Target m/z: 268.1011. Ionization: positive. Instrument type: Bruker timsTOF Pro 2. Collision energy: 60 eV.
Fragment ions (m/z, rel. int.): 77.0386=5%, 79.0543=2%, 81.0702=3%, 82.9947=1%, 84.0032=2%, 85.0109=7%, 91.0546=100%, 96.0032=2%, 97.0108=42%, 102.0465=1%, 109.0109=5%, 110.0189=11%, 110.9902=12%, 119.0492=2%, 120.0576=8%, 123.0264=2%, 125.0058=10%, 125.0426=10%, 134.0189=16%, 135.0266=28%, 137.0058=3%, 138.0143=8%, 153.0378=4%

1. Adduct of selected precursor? [M+H]+
2. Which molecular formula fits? C13H17NO3S
3. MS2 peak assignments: 135.0266 C8H7S+, 134.0189 C8H6S+, 125.0426 C7H9S+, 110.9902 C5H3OS+, 110.0189 C6H6S+
4. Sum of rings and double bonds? 6
5. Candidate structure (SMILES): CC(C)c1ccsc1C(=O)N1CCC(C(=O)O)C1
